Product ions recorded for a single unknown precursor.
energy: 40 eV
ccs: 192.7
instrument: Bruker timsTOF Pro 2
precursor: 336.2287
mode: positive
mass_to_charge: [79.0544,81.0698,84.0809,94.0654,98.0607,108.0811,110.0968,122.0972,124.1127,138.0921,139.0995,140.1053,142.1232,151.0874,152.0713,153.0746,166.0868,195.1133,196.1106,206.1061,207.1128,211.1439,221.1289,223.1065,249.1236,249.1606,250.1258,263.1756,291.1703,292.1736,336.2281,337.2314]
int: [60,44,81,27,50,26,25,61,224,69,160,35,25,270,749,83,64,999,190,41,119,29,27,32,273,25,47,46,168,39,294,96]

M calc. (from [M+H]+): 336.2287 - 1.0073 = 335.2214 Da
Entry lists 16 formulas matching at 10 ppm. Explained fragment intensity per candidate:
C11H29N9OS -0.5 ppm, 88%
C18H29N3O3 +1.6 ppm, 92%
C13H30ClN7O +4.1 ppm, 77%
C12H30N7O2P +4.7 ppm, 39%
C14H25N9O +9.6 ppm, 62%
Fragment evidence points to C18H29N3O3; deviation +1.6 ppm, 6 rings plus double bonds.
Interpretation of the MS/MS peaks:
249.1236 C13H17N2O3+, loss of C5H13N
195.1133 C10H15N2O2+, loss of C8H15NO
152.0713 C8H10NO2+, loss of C10H20N2O
151.0874 C8H11N2O+, loss of C10H19NO2
124.1127 C8H14N+, loss of C10H16N2O3
Annotation: CN(C)C1CCC2C(C1)OCCN2C(=O)c1cc(C(C)(C)C)on1, C18H29N3O3
